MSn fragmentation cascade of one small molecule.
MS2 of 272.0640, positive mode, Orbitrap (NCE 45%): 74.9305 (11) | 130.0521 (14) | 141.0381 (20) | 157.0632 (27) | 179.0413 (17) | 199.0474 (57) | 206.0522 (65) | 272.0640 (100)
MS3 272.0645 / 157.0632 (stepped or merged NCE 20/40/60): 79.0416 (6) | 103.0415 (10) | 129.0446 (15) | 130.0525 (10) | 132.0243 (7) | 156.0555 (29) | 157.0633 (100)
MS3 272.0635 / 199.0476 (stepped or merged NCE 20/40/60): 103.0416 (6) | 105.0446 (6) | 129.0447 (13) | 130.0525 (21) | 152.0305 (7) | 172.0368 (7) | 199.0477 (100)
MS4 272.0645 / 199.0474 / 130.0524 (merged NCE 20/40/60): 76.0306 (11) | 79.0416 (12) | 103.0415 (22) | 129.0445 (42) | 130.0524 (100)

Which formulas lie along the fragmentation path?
C11H9F3N3O2+, minus C2H2F3O2 gives C9H7N3+
Precursor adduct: [M+H]+
What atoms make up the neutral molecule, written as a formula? C11H8F3N3O2
Translate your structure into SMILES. n12nc(C(=O)O)cc1nc(C1CC1)cc2C(F)(F)F
